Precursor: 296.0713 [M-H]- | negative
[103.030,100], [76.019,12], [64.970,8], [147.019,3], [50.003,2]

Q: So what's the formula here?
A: C12H15N3O4S
Q: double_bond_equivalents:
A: 7
Q: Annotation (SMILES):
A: CC(C)CN(CC(=O)O)S(=O)(=O)c1cncc(C#N)c1
Q: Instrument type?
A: Orbitrap ID-X
Q: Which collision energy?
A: 60% (normalized)
